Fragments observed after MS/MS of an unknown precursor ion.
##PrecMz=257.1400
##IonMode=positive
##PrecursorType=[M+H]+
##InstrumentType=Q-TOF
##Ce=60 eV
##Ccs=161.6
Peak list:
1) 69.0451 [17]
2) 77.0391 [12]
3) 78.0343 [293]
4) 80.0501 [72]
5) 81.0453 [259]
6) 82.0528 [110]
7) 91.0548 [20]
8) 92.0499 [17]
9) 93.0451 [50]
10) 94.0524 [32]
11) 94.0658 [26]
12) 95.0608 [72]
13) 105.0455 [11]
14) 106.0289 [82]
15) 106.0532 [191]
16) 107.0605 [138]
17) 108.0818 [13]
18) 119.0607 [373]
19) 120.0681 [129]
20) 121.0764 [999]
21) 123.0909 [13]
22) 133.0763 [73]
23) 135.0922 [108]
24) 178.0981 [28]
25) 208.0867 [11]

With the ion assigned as [M+H]+, the free molecule has mass 257.1400 - 1.0073 = 256.1327.
14 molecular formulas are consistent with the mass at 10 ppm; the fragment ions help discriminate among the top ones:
C14H16N4O +1.2 ppm, 99%
C11H17FN4O2 -3.2 ppm, 99%
C12H21N2O2P -5.2 ppm, 98%
C13H21ClN2O -5.9 ppm, 81%
C7H13FN10 +7.2 ppm, 95%
Parsimony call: C14H16N4O (+1.2 ppm, RDBE 9) beats C11H17FN4O2, which covers the fragments equally but needs more heteroatom kinds.
Fragment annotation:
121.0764 C7H9N2+, loss of C7H8N2O
120.0681 C7H8N2+, loss of C7H9N2O
119.0607 C7H7N2+, loss of C7H10N2O
107.0605 C6H7N2+, loss of C8H10N2O
106.0532 C6H6N2+, loss of C8H11N2O
81.0453 C4H5N2+, loss of C10H12N2O
78.0343 C5H4N+, loss of C9H13N3O
Fragment-to-structure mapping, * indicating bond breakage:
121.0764 *C1CCn2ccnc2C1
120.0681 *C1CCn2ccnc2C1
119.0607 *C1CCn2ccnc2C1
107.0605 *CCn1ccnc1C*
These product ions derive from O=C(NCC1CCn2ccnc2C1)c1ccncc1, molecular formula C14H16N4O.
